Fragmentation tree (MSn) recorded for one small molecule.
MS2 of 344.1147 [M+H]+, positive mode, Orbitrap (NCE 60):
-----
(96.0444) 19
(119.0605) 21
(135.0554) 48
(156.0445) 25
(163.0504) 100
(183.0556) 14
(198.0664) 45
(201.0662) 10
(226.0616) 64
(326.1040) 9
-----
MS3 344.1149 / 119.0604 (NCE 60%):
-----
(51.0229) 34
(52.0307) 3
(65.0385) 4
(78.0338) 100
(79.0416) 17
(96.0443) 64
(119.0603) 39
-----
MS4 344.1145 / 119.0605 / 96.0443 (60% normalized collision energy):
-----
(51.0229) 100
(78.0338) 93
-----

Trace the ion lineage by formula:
C19H14N5O2+, minus C12H7N3O2 gives C7H7N2+
{"formula": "C19H13N5O2", "smiles": "c1ccc(C(=O)Nc2ccc3nc(-c4ccco4)[nH]c3c2)c2nccn12"}
